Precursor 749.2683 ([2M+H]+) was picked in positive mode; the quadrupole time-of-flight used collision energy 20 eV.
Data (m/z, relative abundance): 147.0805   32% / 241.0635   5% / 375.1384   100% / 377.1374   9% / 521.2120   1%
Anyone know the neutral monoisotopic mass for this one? 374.1300
Which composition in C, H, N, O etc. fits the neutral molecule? C19H22N2O4S
Composition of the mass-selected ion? C38H45N4O8S2+
Write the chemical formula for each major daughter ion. 241.0635 C10H13N2O3S+; 147.0805 C10H11O+
Notes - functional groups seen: amide, sulfonamide, benzene ring
Structure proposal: C=CCOc1ccc(CN(C)C(=O)c2cccc(S(=O)(=O)NC)c2)cc1
Give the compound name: N-methyl-3-(methylsulfamoyl)-N-{[4-(prop-2-en-1-yloxy)phenyl]methyl}benzamide
